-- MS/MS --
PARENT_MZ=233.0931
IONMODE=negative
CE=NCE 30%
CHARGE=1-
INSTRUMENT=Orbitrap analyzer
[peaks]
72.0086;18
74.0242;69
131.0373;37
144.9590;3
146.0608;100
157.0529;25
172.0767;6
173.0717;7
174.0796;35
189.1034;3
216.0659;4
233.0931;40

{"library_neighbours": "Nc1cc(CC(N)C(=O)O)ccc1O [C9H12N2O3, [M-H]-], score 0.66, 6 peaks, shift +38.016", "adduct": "[M-H]-", "candidate_formulas": "C12H14N2O3 (-0.3 ppm), C10H16F2N2S (+0.6 ppm), C7H15ClN6O (+3.4 ppm), C6H15N6O2P (+4.1 ppm)", "formula": "C12H14N2O3", "precursor_ion": "C12H13N2O3-", "np_class": "Amino acids and Peptides; Small peptides; Aminoacids", "groups": "carboxylic acid, methoxy, primary amine, benzene ring, indole", "smiles": "COc1ccc2[nH]cc(CC(N)C(=O)O)c2c1", "name": "5-Methoxy-dl-tryptophan", "reported_from": "Solanum lycopersicum"}
